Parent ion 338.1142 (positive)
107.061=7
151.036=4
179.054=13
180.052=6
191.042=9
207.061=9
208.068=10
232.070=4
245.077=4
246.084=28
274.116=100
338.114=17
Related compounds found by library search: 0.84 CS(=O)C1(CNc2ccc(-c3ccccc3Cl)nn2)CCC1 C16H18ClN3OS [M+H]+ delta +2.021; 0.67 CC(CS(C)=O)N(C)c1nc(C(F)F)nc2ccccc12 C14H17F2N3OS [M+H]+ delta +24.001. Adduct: [M+H]+. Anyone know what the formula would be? C16H17F2N3OS. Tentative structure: CS(=O)C1(CNc2ccc(-c3c(F)cccc3F)nn2)CCC1. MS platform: Bruker timsTOF Pro 2. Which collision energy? stepped 20/40/60 eV. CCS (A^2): 177.5.
